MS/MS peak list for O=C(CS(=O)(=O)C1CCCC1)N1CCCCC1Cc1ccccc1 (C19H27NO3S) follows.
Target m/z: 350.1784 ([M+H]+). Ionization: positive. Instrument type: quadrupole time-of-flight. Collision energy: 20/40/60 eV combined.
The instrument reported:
Product m/z:
84.0806 91.0543 115.0548 117.0701 126.0916 129.0700 130.0775 131.0857 143.0858 157.1013 158.1089 159.1169 176.1440 192.0692 202.1231 218.1545 264.1055 350.1795
Int.:
6 59 9 38 25 11 9 9 7 8 9 13 22 9 12 49 6 100
ion:
[C5H10N+] [C7H7+] [C9H7+] [C9H9+] [C7H12NO+] [C10H9+] [C10H10+] [C10H11+] [C11H11+] [C12H13+] [C12H14+] [C12H15+] [C12H18N+] [C7H14NO3S+] [C13H16NO+] [C14H20NO+] [C14H18NO2S+] [C19H28NO3S+]
Collision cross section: 178.3
